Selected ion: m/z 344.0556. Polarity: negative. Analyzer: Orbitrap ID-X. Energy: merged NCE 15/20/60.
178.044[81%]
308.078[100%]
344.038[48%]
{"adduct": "[M+Cl]-", "neutral_mass": "309.0860", "formula": "C13H13F2N5S", "precursor_ion": "C13H13ClF2N5S-", "fragments": "308.078 C13H12F2N5S-; 178.044 C8H8N3S-", "smiles": "Cc1sc2ncnc(NCc3nccn3C(F)F)c2c1C"}
